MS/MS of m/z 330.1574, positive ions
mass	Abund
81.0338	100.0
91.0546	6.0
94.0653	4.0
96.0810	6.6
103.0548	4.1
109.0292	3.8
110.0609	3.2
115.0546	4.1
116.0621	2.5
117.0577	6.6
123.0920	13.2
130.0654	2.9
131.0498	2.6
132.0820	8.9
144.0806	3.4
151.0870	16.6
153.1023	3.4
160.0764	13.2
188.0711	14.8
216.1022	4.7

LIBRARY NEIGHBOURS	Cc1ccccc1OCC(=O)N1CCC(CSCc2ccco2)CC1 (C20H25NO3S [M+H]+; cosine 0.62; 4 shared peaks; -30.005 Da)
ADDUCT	[M+H]+
NEUTRAL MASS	329.1488
FORMULA	C16H19N5O3
SMILES	CN1CC2C(CCCN2C(=O)c2ccc(Cn3ccnn3)o2)C1=O
INSTRUMENT	Bruker timsTOF Pro 2
COLLISION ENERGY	60 eV
CCS	170.4
